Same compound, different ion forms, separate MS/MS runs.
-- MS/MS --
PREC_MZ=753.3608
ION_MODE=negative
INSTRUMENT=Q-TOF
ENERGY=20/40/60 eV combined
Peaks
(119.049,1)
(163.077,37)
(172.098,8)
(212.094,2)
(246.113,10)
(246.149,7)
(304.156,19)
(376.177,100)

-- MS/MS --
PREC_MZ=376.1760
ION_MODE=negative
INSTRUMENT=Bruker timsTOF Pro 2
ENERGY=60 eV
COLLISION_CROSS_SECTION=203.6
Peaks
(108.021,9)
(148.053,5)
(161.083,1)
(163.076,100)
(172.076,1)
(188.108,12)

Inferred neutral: 377.1840 from 753.3608 as [2M-H]-, 377.1833 from 376.1760 as [M-H]-
- Top-ranked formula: C20H27NO6
- Main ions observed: from the [2M-H]- precursor, 376.177 C20H26NO6-, 304.156 C17H22NO4-, 246.113 C14H16NO3-, 172.098 C8H14NO3-, 163.077 C10H11O2-
- SMILES: CC1(C)Cc2cccc(OCC(=O)N(CCC(=O)O)C3CCOCC3)c2O1
